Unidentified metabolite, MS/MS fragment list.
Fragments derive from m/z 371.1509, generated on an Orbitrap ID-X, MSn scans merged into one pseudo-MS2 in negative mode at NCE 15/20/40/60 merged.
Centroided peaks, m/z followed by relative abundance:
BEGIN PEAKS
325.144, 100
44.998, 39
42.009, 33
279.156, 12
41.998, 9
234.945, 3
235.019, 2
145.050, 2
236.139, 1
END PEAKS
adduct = [M+HCOO]-
formula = C13H22N6O2S
smiles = [N-]=[N+]=NCCCNC(=O)CCCCC1SCC2NC(=O)NC21
name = N-(3-Azidopropyl)biotinamide
